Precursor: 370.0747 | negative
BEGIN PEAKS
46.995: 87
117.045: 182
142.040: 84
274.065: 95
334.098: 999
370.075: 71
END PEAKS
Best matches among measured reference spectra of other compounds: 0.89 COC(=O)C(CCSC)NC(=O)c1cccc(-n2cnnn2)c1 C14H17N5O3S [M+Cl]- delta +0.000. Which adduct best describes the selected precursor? [M+Cl]-. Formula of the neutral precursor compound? C14H17N5O3S. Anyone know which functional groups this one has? ester, amide, methoxy, thioether, benzene ring. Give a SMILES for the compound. COC(=O)C(CCSC)NC(=O)c1ccc(-n2cnnn2)cc1. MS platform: Orbitrap ID-X. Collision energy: stepped or merged NCE 15/20/60.
